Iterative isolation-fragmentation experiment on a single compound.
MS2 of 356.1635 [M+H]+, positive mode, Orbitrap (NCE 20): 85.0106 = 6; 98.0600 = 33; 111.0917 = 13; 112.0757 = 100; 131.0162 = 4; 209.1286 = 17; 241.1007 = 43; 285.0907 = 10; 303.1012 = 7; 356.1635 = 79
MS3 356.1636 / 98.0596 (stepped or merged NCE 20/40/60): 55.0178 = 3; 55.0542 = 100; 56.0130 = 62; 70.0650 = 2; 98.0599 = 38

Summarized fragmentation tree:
C16H26N3O4S+, minus C11H18N2O3S gives C5H8NO+
Formula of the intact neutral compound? C16H25N3O4S
Report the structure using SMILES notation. O=C(NC1CSC(C(=O)O)C1)C1CCN(C(=O)N2CCCC2)CC1
